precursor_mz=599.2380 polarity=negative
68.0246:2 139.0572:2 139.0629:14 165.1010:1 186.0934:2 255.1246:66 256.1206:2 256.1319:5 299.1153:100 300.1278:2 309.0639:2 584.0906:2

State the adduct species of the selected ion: [2M-H]-
Q: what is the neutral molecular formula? C15H16N4O3
MS2 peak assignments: 299.1153 C15H15N4O3-; 255.1246 C14H15N4O-; 139.0629 C5H7N4O-
What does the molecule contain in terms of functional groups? carboxylic acid; amide; benzene ring
Tentative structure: O=C(CCn1ccnn1)NC1CC(C(=O)O)c2ccccc21
Instrument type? Bruker timsTOF Pro 2
Which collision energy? stepped 20/40/60 eV
CCS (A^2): 247.3
